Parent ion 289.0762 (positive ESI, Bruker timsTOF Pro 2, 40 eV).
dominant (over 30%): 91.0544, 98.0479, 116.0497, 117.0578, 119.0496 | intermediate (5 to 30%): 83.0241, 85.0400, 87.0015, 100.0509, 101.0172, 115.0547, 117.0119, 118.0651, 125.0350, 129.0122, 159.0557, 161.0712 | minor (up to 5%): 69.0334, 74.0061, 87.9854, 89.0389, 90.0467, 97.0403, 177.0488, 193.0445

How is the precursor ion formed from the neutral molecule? [M+H]+. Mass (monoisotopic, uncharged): 288.0681. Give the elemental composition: C13H12N4O2S. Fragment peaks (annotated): 101.0172 C3H5N2S+, 98.0479 C4H6N2O+, 91.0544 C7H7+. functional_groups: thioether, benzene ring. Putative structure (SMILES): Cc1nnc(CSc2nnc(-c3ccccc3C)o2)o1.
